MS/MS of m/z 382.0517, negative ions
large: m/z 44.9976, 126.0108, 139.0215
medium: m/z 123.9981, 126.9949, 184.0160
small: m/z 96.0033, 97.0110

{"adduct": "[M+HCOO]-", "neutral_mass": "337.0539", "formula": "C16H16ClNO3S", "groups": "amide; ketone; benzene ring; thiophene; aryl chloride", "smiles": "CC(=O)c1ccc(CCNC(=O)COc2ccc(Cl)cc2)s1", "instrument": "Orbitrap ID-X", "collision_energy": "NCE 60"}
